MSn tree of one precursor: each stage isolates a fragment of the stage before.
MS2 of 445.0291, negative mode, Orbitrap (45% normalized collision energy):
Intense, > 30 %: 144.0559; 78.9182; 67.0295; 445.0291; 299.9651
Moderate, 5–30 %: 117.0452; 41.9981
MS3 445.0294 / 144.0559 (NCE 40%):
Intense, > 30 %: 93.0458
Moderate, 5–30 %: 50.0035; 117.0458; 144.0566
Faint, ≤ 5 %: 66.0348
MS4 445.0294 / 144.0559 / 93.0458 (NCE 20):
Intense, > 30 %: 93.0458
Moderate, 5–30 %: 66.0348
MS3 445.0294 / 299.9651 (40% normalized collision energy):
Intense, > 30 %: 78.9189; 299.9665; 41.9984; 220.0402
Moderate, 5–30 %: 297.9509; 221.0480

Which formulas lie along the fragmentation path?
C22H14BrN4O2-, minus C14H8BrNO2 gives C8H6N3-, minus C3HN gives C5H5N2-
C22H14BrN4O2-, minus C8H7N3 gives C14H7BrNO2-
{"adduct": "[M-H]-", "formula": "C22H15BrN4O2", "smiles": "c1cc(NC(=O)c2ccc(-n3cccn3)nc2)ccc1C(=O)c1ccc(Br)cc1"}
